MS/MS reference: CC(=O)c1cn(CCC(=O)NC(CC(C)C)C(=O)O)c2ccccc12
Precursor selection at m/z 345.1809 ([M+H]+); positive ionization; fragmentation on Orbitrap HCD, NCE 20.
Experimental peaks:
high (> 30 %): 257.1649 [C16H21N2O+], 303.1707 [C17H23N2O3+], 172.0759 [C11H10NO+]
mid (5–30 %): 345.1811 [C19H25N2O4+], 86.0963 [C5H12N+], 299.1758 [C18H23N2O2+], 214.0865 [C13H12NO2+], 130.0656 [C9H8N+], 132.1020 [C6H14NO2+]
low (≤ 5 %): 285.1602 [C17H21N2O2+]
